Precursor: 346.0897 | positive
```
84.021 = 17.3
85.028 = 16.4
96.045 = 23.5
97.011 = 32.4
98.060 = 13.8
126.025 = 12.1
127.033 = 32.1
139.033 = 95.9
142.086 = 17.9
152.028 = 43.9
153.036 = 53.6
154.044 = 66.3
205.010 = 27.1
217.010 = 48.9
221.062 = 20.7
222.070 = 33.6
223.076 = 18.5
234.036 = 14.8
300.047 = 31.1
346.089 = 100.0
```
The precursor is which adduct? [M+H]+
Possible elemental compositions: C21H15NO2S (+0.2 ppm), C12H19Cl2F2N3O2 (+0.5 ppm), C13H19N3O4S2 (+2.1 ppm), C21H12FNO3 (+6.7 ppm); 91 CHNOPSFCl formulas within 10 ppm
State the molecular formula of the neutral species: C13H19N3O4S2
What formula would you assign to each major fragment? 222.070 C10H12N3OS+; 217.010 C7H9N2O2S2+; 154.044 C6H8N3S+; 152.028 C6H6N3S+; 139.033 C6H7N2S+
Enter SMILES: O=S(C)(=O)Nc1nc2c(s1)CN(C(=O)C1CC1OCC)CC2
MS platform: Bruker timsTOF Pro 2
Which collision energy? stepped 20/40/60 eV
CCS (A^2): 186.0
